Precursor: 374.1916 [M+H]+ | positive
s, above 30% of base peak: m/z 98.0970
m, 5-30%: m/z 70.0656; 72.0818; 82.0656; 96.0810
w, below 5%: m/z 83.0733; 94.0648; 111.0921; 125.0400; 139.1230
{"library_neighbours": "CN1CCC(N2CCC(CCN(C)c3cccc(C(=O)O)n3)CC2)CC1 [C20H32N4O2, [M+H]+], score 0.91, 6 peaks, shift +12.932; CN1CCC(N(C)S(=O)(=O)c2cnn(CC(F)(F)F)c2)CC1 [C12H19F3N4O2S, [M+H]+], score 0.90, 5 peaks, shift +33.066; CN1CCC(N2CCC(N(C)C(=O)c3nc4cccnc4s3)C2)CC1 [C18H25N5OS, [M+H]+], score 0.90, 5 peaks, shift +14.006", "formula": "C17H28FN3O3S", "fragments": "125.0400 C7H6FO+, 111.0921 C6H11N2+, 98.0970 C6H12N+, 96.0810 C6H10N+, 83.0733 C5H9N+, 82.0656 C5H8N+, 72.0818 C4H10N+, 70.0656 C4H8N+", "smiles": "COc1cccc(S(=O)(=O)N(CCN(C)C)C2CCN(C)CC2)c1F", "instrument": "Bruker timsTOF Pro 2", "collision_energy": "60 eV", "ccs": "183.8"}
